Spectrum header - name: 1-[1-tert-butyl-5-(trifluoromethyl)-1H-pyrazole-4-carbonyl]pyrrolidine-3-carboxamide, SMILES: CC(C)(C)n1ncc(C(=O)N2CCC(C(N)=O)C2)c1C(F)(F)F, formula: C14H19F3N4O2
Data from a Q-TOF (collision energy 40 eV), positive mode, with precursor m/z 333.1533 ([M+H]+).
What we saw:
86.061 46
98.061 418
115.088 239
143.006 20
163.012 999
257.086 88
260.065 27
Ion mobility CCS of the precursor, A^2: 171.2
